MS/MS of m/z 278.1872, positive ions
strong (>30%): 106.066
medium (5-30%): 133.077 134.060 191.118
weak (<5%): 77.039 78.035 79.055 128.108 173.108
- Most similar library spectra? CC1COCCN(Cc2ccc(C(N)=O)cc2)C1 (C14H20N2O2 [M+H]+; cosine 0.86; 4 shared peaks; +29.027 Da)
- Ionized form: [M+H]+
- Which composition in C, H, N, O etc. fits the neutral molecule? C15H23N3O2
- Which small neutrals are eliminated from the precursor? C4H9NO (morpholine) to 191.118
- Structure, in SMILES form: CCc1cccnc1C(=O)NCC(C)N1CCOCC1
- Which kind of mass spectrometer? Bruker timsTOF Pro 2
- CE: 40 eV
